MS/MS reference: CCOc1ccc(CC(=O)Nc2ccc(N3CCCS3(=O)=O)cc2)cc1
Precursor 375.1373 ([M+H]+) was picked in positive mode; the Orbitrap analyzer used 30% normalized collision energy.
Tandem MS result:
strong (>30%): 135.0804 [C9H11O+] 283.1445 [C17H19N2O2+] 309.1601 [C19H21N2O2+] 375.1373 [C19H23N2O4S+]
medium (5-30%): 147.0917 [C9H11N2+] 107.0491 [C7H7O+] 347.1053 [C17H19N2O4S+] 281.1287 [C17H17N2O2+]
